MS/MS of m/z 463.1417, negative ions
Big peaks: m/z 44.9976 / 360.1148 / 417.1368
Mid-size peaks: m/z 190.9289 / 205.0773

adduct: [M+HCOO]-
neutral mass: 418.1441
formula: C23H19FN4O3
smiles: C#CCNC(=O)c1cccc(-c2noc(C3CC(=O)N(C)C3c3ccc(F)cc3)n2)c1
instrument: Orbitrap ID-X
collision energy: 20% (normalized)
